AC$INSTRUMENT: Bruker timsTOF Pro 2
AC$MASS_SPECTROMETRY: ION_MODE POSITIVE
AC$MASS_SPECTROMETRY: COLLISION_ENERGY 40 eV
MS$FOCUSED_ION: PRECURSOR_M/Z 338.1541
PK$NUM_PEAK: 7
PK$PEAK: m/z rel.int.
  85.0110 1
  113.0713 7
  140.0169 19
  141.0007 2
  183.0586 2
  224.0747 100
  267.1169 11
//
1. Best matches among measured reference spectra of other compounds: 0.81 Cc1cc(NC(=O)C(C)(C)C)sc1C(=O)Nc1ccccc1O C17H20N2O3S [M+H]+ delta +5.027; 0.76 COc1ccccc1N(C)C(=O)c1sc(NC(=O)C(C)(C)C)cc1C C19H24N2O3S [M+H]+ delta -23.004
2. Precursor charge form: [M+H]+
3. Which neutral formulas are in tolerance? C16H21ClFN5 (-0.4 ppm), C16H23N3O3S (+2.4 ppm), C15H25ClFNO4 (+3.6 ppm); 47 CHNOPSFCl formulas within 10 ppm
4. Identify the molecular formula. C16H23N3O3S
5. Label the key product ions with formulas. 267.1169 C13H19N2O2S+, 224.0747 C11H14NO2S+, 140.0169 C6H6NOS+, 113.0713 C5H9N2O+
6. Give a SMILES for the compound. Cc1cc(NC(=O)C(C)(C)C)sc1C(=O)N1CCNC(=O)C1C
